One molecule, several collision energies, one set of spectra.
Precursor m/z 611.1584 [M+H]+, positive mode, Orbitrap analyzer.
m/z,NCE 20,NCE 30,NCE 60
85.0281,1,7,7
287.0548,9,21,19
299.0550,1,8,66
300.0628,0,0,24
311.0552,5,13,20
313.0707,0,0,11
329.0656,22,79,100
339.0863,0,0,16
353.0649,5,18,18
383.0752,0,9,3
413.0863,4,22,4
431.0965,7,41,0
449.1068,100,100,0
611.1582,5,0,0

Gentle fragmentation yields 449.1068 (C21H21O11+) as the main ion, while stronger fragmentation makes 329.0656 (C17H13O7+) the main ion.
FRAGMENTS: 449.1068 C21H21O11+; 431.0965 C21H19O10+; 413.0863 C21H17O9+; 353.0649 C19H13O7+; 329.0656 C17H13O7+; 313.0707 C17H13O6+; 311.0552 C17H11O6+; 300.0628 C16H12O6+
FORMULA: C27H30O16
NP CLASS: Shikimates and Phenylpropanoids > Flavonoids
SMILES: O=c1cc(-c2ccc(O)c(O)c2)oc2c(C3OC(CO)C(O)C(O)C3OC3OC(CO)C(O)C(O)C3O)c(O)cc(O)c12
NAME: 2''-O-beta-L-galactopyranosylorientin
MAIN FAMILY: Ranunculaceae
